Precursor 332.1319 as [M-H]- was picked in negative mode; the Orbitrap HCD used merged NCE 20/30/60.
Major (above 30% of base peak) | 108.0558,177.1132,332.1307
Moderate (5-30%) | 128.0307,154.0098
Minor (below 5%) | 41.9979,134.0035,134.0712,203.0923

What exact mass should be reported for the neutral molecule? 333.1401
Main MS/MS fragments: 177.1132 C9H13N4-, 128.0307 C6H4F2N-, 108.0558 C5H6N3-
Best-fit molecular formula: C16H17F2N5O
How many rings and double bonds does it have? 10
Groups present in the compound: urea; benzene ring; piperazine; aryl fluoride
Connectivity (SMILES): Cc1ccc(N2CCN(C(=O)Nc3cc(F)cc(F)c3)CC2)nn1
